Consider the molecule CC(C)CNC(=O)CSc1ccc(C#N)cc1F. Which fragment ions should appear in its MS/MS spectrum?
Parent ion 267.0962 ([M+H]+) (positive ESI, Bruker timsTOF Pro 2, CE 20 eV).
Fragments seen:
Dominant: 166.012 [C8H5FNS+]; 267.096 [C13H16FN2OS+] | Intermediate: 74.097 [C4H12N+]; 211.034 [C9H8FN2OS+] | Minor: 114.092 [C6H12NO+]
